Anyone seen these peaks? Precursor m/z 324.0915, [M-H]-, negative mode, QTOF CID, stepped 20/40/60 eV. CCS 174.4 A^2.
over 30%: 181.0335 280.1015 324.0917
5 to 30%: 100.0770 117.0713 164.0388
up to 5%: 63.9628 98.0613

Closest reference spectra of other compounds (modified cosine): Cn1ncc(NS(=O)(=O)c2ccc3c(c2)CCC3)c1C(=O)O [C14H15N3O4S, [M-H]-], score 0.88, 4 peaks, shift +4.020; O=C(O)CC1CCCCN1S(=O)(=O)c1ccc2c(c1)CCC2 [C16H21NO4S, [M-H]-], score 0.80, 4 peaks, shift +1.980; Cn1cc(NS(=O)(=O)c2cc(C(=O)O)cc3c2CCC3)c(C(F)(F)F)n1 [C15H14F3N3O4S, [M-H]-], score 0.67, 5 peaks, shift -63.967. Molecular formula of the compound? C15H19NO5S. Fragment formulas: 280.1015 C14H18NO3S-, 181.0335 C9H9O2S-, 164.0388 C5H10NO3S-, 117.0713 C9H9-, 100.0770 C5H10NO-, 98.0613 C5H8NO-. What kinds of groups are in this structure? carboxylic acid; sulfonamide; benzene ring. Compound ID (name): rac-2-(oxolan-2-yl)-2-[(1R,2S)-2-phenylcyclopropanesulfonamido]acetic acid. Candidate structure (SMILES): O=C(O)C(NS(=O)(=O)C1CC1c1ccccc1)C1CCCO1.
